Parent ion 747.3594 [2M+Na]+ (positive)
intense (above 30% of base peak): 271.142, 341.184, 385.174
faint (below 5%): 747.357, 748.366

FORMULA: C19H26N2O5
FRAGMENTS: 385.174 C19H26N2NaO5+; 341.184 C18H26N2NaO3+; 271.142 C14H20N2NaO2+
SMILES: CC(C)(C(=O)O)C(=O)Nc1ccc(OC)c(NC(=O)C2CCCCC2)c1
INSTRUMENT: Bruker timsTOF Pro 2
COLLISION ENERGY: stepped 20/40/60 eV
CCS: 268.9
